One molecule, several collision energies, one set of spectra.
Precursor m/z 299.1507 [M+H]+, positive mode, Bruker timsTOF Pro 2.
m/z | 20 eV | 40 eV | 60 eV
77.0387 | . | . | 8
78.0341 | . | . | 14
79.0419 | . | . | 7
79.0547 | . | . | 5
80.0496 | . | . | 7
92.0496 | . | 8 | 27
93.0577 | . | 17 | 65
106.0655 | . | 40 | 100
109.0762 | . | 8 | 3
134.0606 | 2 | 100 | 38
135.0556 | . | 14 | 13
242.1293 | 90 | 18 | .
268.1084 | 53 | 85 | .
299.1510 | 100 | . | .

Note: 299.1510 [C16H19N4O2+] is the top peak at low CE, replaced by 106.0655 [C7H8N+] once the energy is high.
1. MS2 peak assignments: 268.1084 C15H14N3O2+; 242.1293 C14H16N3O+; 135.0556 C7H7N2O+; 134.0606 C8H8NO+; 106.0655 C7H8N+; 93.0577 C6H7N+; 92.0496 C6H6N+; 78.0341 C5H4N+
2. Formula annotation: C16H18N4O2
3. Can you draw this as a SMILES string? O=C(NC)Nc1ccc(NC(=O)CCc2cccnc2)cc1
